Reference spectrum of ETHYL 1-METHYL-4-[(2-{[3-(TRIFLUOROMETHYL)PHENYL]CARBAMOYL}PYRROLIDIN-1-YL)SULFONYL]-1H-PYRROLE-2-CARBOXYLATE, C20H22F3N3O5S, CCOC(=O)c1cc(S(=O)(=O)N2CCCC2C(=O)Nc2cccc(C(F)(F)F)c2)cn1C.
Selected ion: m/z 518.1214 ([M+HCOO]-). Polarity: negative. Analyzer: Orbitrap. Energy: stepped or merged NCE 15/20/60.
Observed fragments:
30-100%: 472.1158	216.0342	160.0379	124.0405.
